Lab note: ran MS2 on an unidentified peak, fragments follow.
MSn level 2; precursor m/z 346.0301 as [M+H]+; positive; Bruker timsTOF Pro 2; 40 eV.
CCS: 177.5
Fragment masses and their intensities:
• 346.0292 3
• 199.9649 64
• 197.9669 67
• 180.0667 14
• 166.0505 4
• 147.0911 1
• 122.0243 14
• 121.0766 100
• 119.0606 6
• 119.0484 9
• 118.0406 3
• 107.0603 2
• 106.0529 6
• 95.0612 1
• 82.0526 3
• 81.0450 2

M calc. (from [M+H]+): 346.0301 - 1.0073 = 345.0228 Da
Elemental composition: C14H12BrN5O, +0.9 ppm, RDBE 11.
Peak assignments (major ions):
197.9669 C6H5BrN3+, loss of C8H8N2O
121.0766 C7H9N2+, loss of C7H4BrN3O
119.0606 C7H7N2+, loss of C7H6BrN3O
106.0529 C6H6N2+, loss of C8H7BrN3O
82.0526 C4H6N2+, loss of C10H7BrN3O
Each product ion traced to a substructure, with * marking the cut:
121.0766 *C1CCCc2nccn21
119.0606 *C1CCCc2nccn21
106.0529 *CCCc1nccn1*
82.0526 *Cc1nccn1*
Structure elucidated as c1(-c2noc(C3CCCc4nccn43)n2)cncc(Br)c1; its formula is C14H12BrN5O.
